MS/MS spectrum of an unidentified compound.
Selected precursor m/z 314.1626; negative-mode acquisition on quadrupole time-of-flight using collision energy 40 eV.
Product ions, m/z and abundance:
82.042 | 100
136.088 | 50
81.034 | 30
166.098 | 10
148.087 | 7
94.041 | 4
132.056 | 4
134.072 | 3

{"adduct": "[M-H]-", "neutral_mass": "315.1695", "precursor_ion": "C16H20N5O2-", "fragments": "166.098 C8H12N3O-, 148.087 C8H10N3-, 136.088 C7H10N3-, 132.056 C7H6N3-, 94.041 C4H4N3-, 82.042 C3H4N3-", "formula": "C16H21N5O2", "rdbe": "9", "groups": "urea, pyridine, pyrazole", "smiles": "CC(NC(=O)Nc1ccnn1CC1CCOC1)c1cccnc1", "name": "3-{1-[(oxolan-3-yl)methyl]-1H-pyrazol-5-yl}-1-[1-(pyridin-3-yl)ethyl]urea"}
